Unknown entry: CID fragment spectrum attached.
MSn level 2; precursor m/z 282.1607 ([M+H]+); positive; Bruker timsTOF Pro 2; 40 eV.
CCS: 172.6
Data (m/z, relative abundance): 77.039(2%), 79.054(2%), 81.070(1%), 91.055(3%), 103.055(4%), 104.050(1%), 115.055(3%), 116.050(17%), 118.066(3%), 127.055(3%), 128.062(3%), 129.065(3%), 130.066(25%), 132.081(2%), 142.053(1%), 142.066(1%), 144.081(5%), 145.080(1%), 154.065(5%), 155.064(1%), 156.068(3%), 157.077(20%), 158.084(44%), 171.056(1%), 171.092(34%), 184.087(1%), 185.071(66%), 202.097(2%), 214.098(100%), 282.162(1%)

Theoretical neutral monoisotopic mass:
281.1528
Interpret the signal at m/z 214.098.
C12H12N3O+
Neutral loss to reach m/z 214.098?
C5H8
Are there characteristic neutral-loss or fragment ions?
77.039 = phenyl
Formula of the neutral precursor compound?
C17H19N3O
Resolved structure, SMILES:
Cn1nc(-c2ccccc2)cc1C(=O)N1CCC12CCC2
